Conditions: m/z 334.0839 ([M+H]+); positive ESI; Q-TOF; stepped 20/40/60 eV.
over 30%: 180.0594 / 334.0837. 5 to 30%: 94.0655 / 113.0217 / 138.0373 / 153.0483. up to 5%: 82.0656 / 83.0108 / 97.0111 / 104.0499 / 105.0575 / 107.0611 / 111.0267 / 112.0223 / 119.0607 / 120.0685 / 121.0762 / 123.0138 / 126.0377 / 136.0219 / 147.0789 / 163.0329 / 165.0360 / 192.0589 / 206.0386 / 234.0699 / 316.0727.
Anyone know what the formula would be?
C13H14F3N3O2S
Note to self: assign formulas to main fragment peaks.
180.0594 C8H10N3S+; 113.0217 C3H4F3O+
Predicted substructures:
amide, thiazole, trifluoromethyl
Structure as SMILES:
Cn1cccc1-c1csc(NC(=O)CCOCC(F)(F)F)n1
Record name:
N-[4-(1-methyl-1H-pyrrol-2-yl)-1,3-thiazol-2-yl]-3-(2,2,2-trifluoroethoxy)propanamide
